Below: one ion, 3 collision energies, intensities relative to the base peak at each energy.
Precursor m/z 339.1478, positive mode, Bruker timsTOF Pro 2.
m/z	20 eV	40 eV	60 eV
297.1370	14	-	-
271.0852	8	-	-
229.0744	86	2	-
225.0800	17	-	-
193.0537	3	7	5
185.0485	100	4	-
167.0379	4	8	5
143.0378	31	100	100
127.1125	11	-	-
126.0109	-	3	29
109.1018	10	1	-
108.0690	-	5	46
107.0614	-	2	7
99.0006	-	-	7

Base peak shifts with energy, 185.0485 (C8H10ClN2O+) first, then 143.0378 (C6H8ClN2+) at the top of the ramp.
Adduct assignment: [M+H]+
Assign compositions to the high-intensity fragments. 297.1370 C15H22ClN2O2+; 229.0744 C10H14ClN2O2+; 225.0800 C11H14ClN2O+; 185.0485 C8H10ClN2O+; 143.0378 C6H8ClN2+; 127.1125 C8H15O+; 126.0109 C6H5ClN+; 109.1018 C8H13+
Which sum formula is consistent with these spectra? C17H23ClN2O3
Elucidated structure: CCC(OC1CCCC1)C(=O)Nc1cc(Cl)ccc1NC(C)=O
